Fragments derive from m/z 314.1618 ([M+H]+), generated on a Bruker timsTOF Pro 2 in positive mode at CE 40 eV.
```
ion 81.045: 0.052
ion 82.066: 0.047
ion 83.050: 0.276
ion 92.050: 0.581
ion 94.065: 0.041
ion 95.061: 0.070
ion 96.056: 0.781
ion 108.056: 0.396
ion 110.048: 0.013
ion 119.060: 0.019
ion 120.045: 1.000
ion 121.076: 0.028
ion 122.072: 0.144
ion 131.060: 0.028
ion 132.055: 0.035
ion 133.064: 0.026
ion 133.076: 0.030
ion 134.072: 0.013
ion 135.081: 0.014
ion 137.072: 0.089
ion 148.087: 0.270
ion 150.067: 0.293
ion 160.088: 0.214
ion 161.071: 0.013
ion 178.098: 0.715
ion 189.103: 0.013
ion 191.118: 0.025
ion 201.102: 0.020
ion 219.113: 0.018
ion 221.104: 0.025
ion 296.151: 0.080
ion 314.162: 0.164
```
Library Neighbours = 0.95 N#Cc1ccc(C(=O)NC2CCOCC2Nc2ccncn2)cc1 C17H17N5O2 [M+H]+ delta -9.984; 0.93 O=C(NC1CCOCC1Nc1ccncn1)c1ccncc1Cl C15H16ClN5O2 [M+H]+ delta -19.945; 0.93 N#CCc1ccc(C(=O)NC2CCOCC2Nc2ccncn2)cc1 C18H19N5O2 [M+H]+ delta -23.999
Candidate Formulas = C11H22F3N5S (-0.9 ppm), C16H19N5O2 (+2.1 ppm), C9H24FN7S2 (+8.5 ppm); 28 CHNOPSFCl formulas within 10 ppm
Formula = C16H19N5O2
Smiles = Cc1cnccc1C(=O)NC1CCOCC1Nc1ccncn1
Name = 3-methyl-N-[(3S,4S)-3-[(pyrimidin-4-yl)amino]oxan-4-yl]pyridine-4-carboxamide
